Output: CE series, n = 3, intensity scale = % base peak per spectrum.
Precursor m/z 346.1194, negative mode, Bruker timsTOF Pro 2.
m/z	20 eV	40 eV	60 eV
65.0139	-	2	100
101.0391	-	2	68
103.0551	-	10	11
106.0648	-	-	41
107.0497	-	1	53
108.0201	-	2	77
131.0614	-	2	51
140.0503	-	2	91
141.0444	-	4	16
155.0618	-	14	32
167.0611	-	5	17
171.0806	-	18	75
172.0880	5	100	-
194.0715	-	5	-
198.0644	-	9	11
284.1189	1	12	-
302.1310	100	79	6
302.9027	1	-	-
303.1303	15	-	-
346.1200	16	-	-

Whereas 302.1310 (C19H16N3O-) is the most intense fragment under gentle conditions, 65.0139 (C3HN2-) prevails under harsh ones.
ADDUCT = [M-H]-
FORMULA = C20H17N3O3
SMILES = c1cnn(-c2ccccc2C)c1NC(=O)C1Cc2ccccc2C(=O)O1
